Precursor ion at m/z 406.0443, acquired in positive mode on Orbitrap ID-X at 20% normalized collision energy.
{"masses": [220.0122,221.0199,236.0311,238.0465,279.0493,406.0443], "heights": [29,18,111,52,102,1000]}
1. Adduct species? [M+H]+
2. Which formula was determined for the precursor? C18H17ClN3O2S2+
3. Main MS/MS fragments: 238.0465 C10H12N3S2+, 236.0311 C10H10N3S2+
4. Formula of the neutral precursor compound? C18H16ClN3O2S2
5. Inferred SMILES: Cc1nc(-c2nc3c(s2)CN(C(=O)COc2ccc(Cl)cc2)CC3)cs1
6. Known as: GNF-Pf-2618
